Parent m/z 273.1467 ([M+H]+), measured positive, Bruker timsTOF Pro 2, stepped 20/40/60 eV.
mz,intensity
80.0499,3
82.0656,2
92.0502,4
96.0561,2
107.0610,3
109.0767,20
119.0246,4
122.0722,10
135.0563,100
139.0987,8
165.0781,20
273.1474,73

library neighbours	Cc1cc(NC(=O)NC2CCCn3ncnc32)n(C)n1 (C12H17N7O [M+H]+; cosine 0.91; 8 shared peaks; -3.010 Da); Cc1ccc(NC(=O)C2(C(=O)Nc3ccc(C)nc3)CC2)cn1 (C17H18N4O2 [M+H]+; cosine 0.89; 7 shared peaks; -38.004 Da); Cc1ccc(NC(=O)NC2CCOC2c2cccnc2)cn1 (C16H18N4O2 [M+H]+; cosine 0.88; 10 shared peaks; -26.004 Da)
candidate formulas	C13H16N6O (+3.2 ppm), C9H21FN2O6 (+3.9 ppm), C17H20O3 (-6.7 ppm), C8H16F4N6 (+8.0 ppm); 18 CHNOPSFCl formulas within 10 ppm
formula	C13H16N6O
precursor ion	C13H17N6O+
rdbe	9
smiles	Cc1ccc(NC(=O)NC2CCc3ncnn3C2)cn1
name	1-(6-methylpyridin-3-yl)-3-{5H,6H,7H,8H-[1,2,4]triazolo[1,5-a]pyridin-6-yl}urea
